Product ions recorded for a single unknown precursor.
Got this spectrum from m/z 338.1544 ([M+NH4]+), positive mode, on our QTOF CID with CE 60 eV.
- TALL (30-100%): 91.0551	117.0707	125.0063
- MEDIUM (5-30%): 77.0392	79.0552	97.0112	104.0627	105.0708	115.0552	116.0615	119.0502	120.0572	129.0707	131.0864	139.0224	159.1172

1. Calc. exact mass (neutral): 320.1195
2. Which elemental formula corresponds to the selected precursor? C16H24N3O3S+
3. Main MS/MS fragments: 125.0063 C6H5OS+, 117.0707 C9H9+, 91.0551 C7H7+
4. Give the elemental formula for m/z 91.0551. C7H7+
5. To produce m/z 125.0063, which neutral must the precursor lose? C10H19N3O2
6. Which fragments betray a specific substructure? 91.0551 = benzyl/tropylium, 77.0392 = phenyl
7. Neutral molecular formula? C16H20N2O3S
8. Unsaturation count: 8
9. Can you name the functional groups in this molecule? sulfone, benzene ring
10. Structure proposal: c1cc(C2CCCCC2)ccc1S(=O)(=O)Cc1nonc1C
